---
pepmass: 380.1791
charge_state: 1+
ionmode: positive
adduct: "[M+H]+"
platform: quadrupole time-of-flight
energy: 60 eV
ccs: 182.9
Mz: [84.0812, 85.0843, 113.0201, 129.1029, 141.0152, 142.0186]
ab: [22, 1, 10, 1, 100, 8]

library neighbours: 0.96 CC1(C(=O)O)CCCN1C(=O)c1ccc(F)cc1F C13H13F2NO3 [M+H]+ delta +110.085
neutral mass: 379.1707
formula: C19H23F2N3O3
diagnostic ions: 84.0812 = tetrahydropyridinium (piperidine type)
rdbe: 9
smiles: O=C(NC1CCCCNC1=O)C1CCN(C(=O)c2ccc(F)cc2F)CC1
name: 1-(2,4-difluorobenzoyl)-N-(2-oxoazepan-3-yl)piperidine-4-carboxamide
